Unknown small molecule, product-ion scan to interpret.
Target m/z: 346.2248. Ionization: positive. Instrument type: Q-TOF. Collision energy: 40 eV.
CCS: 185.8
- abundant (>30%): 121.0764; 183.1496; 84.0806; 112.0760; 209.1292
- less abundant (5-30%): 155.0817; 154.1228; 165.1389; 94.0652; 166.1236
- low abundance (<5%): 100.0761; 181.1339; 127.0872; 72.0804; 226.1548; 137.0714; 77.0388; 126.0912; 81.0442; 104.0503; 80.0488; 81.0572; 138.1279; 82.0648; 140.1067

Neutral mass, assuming [M+H]+: 346.2248 - 1.0073 = 345.2175 Da.
Candidate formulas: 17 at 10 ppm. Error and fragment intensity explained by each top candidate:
C15H28FN5O3 -0.3 ppm, 100%
C16H32N3O3P -1.8 ppm, 100%
C18H27N5O2 +3.0 ppm, 100%
C13H28ClN9 +5.5 ppm, 98%
C15H31N5O2S -6.7 ppm, 100%
Parsimony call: C18H27N5O2 (+3.0 ppm, RDBE 8) beats C15H28FN5O3, which covers the fragments equally but needs more heteroatom kinds.
Product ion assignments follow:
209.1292 C11H17N2O2+, loss of C7H11N3
183.1496 C10H19N2O+, loss of C8H9N3O
155.0817 C7H11N2O2+, loss of C11H17N3
154.1228 C9H16NO+, loss of C9H12N4O
121.0764 C7H9N2+, loss of C11H19N3O2
112.0760 C6H10NO+, loss of C12H18N4O
84.0806 C5H10N+, loss of C13H18N4O2; tetrahydropyridinium (piperidine type)
Portions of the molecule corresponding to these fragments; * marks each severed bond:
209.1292 *C(=O)N1CCCC(C(=O)NCC2CC2)C1
183.1496 *N1CCCC(C(=O)NCC2CC2)C1
121.0764 *C1CCCc2cn[nH]c21
84.0806 *C1CCCN(*)C1
It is N3-(cyclopropylmethyl)-N1-(4,5,6,7-tetrahydro-1H-indazol-7-yl)piperidine-1,3-dicarboxamide, C18H27N5O2; SMILES string O=C(NCC1CC1)C1CCCN(C(=O)NC2CCCc3cn[nH]c32)C1.
